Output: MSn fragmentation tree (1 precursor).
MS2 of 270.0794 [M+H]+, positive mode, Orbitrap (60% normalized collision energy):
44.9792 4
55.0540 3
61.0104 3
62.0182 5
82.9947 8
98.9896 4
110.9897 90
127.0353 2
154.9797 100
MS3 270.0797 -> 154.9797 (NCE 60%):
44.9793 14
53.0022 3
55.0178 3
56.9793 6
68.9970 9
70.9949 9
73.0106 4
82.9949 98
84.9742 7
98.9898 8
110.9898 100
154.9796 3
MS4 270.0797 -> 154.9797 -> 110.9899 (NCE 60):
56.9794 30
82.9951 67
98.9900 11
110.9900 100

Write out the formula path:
C12H16NO4S+ -(C6H13NO)-> C6H3O3S+ -(CO2)-> C5H3OS+
Composition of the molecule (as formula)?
C12H15NO4S
What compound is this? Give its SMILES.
CCC1COCCN1C(=O)c1ccc(C(=O)O)s1
